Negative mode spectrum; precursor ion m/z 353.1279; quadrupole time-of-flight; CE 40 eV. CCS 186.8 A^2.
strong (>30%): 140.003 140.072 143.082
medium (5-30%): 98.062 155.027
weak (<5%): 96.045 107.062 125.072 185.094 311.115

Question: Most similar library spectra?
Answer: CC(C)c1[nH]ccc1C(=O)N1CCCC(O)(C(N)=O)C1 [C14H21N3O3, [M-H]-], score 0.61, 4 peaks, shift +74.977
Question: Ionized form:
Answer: [M-H]-
Question: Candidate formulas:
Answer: C17H23ClN2O4 (+1.5 ppm), C15H22ClF3N2O2 (+8.4 ppm), C14H24ClF5O2 (-9.4 ppm); 76 CHNOPSFCl formulas within 10 ppm
Question: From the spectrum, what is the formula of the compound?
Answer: C17H23ClN2O4
Question: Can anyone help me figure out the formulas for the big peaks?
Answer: 143.082 C6H11N2O2-, 140.072 C7H10NO2-, 140.003 C7H5ClO-
Question: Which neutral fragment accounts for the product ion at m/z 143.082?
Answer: C11H11ClO2
Question: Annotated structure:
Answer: COc1ccc(CCNC(=O)C2(O)CCCN(C(C)=O)C2)c(Cl)c1
